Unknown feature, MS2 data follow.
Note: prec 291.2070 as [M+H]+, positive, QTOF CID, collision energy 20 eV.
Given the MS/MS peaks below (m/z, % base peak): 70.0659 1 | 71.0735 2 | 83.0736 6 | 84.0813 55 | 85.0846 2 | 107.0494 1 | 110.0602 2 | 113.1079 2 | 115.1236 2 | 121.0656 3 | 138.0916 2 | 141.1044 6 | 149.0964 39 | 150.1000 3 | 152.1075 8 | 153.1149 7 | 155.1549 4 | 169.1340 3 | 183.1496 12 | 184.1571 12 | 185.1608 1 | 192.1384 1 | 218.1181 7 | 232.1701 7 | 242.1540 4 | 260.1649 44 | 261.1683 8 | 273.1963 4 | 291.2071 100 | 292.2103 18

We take [M+H]+, so the intact neutral weighs 291.2070 - 1.0073 = 290.1997 Da.
10 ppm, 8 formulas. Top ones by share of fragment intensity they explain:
C17H26N2O2 +1.0 ppm, 84%
C12H27ClN6 +4.0 ppm, 62%
C10H23FN8O +6.3 ppm, 49%
m/z 273.1963 fits C17H26N2O2 (as C17H25N2O+) and rules out C12H27ClN6.
Record: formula C17H26N2O2; mass accuracy +1.0 ppm; RDBE 6; chosen by fragment support.
Main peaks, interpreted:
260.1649 C16H22NO2+, loss of methylamine (CH5N)
184.1571 C10H20N2O+, loss of C7H7O
183.1496 C10H19N2O+, loss of C7H8O
149.0964 C10H13O+, loss of C7H14N2O
84.0813 C5H10N+, loss of C12H17NO2; tetrahydropyridinium (piperidine type)
Annotation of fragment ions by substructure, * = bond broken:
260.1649 *C1CCCN(C(=O)C(CC)Oc2ccccc2C)C1
184.1571 *C(CC)C(=O)N1CCCC(NC)C1
183.1496 *C(CC)C(=O)N1CCCC(NC)C1
149.0964 *C(CC)Oc1ccccc1C
Output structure CCC(Oc1ccccc1C)C(=O)N1CCCC(NC)C1, formula C17H26N2O2.
